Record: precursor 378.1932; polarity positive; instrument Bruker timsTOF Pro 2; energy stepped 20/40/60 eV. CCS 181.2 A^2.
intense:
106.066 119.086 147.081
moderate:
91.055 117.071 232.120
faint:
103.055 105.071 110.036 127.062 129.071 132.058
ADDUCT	[M+H]+
FORMULA	C21H23N5O2
SMILES	Cc1cccc2c1OCCC2NC(=O)Nc1ccn(CCc2ccncc2)n1
